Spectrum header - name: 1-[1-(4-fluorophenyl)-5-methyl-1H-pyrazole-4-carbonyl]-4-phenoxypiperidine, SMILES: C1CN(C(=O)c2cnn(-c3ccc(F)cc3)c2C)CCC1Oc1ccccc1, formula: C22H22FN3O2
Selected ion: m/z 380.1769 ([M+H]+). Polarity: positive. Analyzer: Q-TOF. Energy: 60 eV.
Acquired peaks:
**LOW** 107.030; 128.050
**MID** 95.030; 134.041; 136.056; 147.038; 148.056; 151.067; 160.044; 163.040; 174.059; 175.067; 176.051; 177.047
**HIGH** 203.062
Ion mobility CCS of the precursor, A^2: 198.4
